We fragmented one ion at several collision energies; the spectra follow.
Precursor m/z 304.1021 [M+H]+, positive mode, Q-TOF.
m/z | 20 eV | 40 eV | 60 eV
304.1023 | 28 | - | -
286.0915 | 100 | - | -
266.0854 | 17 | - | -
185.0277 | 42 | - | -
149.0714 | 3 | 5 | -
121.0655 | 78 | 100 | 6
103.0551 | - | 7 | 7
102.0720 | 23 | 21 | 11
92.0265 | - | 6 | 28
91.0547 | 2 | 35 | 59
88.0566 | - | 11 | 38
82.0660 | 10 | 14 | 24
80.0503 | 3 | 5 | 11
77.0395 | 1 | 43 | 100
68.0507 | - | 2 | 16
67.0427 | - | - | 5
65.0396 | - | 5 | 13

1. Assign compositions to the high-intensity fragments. 286.0915 C13H17FNO3S+; 102.0720 C5H9FN+; 91.0547 C7H7+; 88.0566 C4H7FN+; 82.0660 C5H8N+; 68.0507 C4H6N+
2. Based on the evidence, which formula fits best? C13H18FNO4S
3. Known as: [(2S,4S)-1-(3-ethoxybenzenesulfonyl)-4-fluoropyrrolidin-2-yl]methanol
4. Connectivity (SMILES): CCOc1cccc(S(=O)(=O)N2CC(F)CC2CO)c1
